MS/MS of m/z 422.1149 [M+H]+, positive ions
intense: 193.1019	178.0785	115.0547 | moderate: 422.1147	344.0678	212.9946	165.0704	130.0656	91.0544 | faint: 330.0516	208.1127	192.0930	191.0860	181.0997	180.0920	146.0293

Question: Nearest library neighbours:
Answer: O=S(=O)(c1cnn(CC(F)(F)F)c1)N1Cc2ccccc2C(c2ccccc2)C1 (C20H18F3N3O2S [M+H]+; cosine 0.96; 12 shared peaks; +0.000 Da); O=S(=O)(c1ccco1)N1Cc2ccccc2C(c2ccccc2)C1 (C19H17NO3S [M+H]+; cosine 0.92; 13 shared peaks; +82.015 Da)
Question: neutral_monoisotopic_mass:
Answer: 421.1072
Question: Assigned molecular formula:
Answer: C20H18F3N3O2S
Question: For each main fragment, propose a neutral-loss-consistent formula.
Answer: 344.0678 C14H13F3N3O2S+; 212.9946 C5H4F3N2O2S+; 130.0656 C9H8N+; 115.0547 C9H7+; 91.0544 C7H7+
Question: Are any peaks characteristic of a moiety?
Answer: 91.0544 = benzyl/tropylium
Question: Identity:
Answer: 2-{[1-methyl-3-(trifluoromethyl)-1H-pyrazol-4-yl]sulfonyl}-4-phenyl-1,2,3,4-tetrahydroisoquinoline
Question: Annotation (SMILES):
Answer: Cn1cc(S(=O)(=O)N2Cc3ccccc3C(c3ccccc3)C2)c(C(F)(F)F)n1
Question: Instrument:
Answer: Bruker timsTOF Pro 2
Question: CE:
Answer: 20/40/60 eV combined
Question: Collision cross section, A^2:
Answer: 181.8
